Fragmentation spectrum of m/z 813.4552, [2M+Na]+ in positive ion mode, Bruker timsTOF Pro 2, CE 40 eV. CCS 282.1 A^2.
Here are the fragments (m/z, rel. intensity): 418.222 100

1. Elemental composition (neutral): C22H29N5O2
